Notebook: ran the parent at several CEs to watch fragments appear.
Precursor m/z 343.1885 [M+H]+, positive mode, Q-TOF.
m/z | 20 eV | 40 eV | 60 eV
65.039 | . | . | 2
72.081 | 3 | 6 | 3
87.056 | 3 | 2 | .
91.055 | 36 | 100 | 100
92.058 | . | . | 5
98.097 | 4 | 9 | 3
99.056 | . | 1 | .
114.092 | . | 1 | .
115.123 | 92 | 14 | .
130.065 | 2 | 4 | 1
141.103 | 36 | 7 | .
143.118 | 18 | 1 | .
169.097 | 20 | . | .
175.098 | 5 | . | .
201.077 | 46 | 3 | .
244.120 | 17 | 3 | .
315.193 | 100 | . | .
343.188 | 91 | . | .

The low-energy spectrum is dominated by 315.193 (C16H23N6O+), the high-energy spectrum by 91.055 (C7H7+).
Determine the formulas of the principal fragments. 315.193 C16H23N6O+, 244.120 C12H14N5O+, 201.077 C10H9N4O+, 169.097 C8H13N2O2+, 143.118 C7H15N2O+, 141.103 C7H13N2O+, 115.123 C6H15N2+, 91.055 C7H7+
Based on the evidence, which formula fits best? C17H22N6O2
Give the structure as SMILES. CC(C)C1C(=O)NCCN1C(=O)Nc1cn(Cc2ccccc2)nn1
Identity: N-(1-benzyl-1H-1,2,3-triazol-4-yl)-3-oxo-2-(propan-2-yl)piperazine-1-carboxamide
